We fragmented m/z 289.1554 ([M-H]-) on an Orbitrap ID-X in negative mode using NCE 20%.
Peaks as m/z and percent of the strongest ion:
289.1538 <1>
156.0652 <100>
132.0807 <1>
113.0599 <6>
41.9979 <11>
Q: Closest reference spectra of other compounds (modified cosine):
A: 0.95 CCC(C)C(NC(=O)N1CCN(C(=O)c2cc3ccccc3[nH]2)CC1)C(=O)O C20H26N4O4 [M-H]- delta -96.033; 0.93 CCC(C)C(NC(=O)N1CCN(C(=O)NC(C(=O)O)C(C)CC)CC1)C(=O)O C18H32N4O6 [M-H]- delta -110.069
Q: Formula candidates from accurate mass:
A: C14H24F2N2S (-0.5 ppm), C16H22N2O3 (-1.3 ppm), C10H23N6O2P (+2.3 ppm), C9H22N8OS (-3.6 ppm), C16H25ClF2 (+4.8 ppm); 8 CHNOPSFCl formulas within 5 ppm
Q: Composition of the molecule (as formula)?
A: C16H22N2O3
Q: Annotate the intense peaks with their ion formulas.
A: 41.9979 CNO-
Q: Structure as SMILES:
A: CCC(C)C(NC(=O)N1CCCc2ccccc21)C(=O)O
